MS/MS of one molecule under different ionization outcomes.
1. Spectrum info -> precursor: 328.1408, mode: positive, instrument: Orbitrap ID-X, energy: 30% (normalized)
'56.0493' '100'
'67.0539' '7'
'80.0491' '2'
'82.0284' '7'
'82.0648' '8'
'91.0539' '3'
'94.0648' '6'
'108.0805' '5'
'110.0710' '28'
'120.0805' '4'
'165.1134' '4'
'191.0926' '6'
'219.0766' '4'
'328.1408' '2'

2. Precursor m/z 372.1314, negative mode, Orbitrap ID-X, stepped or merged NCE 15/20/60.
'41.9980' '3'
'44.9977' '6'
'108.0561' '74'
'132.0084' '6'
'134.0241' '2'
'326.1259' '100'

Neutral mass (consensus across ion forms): 327.1335 from 328.1408 as [M+H]+, 327.1332 from 372.1314 as [M+HCOO]-
Give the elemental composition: C16H17N5O3. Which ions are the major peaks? from the [M+H]+ precursor, 191.0926 C9H11N4O+; 110.0710 C5H8N3+; 94.0648 C6H8N+; 82.0284 C4H4NO+; 56.0493 C3H6N+. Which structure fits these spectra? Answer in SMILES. O=C(Nc1ccc2c(c1)OCO2)N1CC(n2cc(C3CC3)nn2)C1.
